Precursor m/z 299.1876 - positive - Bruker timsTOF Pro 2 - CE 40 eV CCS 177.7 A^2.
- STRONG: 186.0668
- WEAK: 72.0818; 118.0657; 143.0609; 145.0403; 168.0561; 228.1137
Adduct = [M+H]+
Candidate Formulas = C17H22N4O (+3.2 ppm), C17H30S2 (+4.8 ppm), C13H28ClFN2O2 (-6.7 ppm), C14H26N4OS (-8.1 ppm), C10H19FN10 (+8.4 ppm); 16 CHNOPSFCl formulas within 10 ppm
Formula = C17H22N4O
Smiles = CC(C)n1nc(-c2ccccc2)cc1NC(=O)N1CCCC1
